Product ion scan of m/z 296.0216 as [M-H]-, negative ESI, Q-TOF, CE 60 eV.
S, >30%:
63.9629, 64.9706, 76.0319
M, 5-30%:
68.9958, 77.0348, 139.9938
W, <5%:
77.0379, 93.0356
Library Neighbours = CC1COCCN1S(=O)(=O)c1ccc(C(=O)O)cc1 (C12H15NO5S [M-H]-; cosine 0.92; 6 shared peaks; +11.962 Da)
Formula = C10H10F3NO4S
Groups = carboxylic acid, sulfonamide, benzene ring, trifluoromethyl
Smiles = CN(CC(F)(F)F)S(=O)(=O)c1ccc(C(=O)O)cc1
